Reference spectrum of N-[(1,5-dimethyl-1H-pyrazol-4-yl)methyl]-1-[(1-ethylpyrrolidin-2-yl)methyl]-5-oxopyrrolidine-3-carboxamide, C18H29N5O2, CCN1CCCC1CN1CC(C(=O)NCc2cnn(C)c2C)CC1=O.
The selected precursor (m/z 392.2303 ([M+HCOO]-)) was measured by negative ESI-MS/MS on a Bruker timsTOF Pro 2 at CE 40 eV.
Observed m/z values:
strong (>30%): 238.156 98.025
medium (5-30%): 206.093
weak (<5%): 347.222 346.224
Collision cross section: 197.8
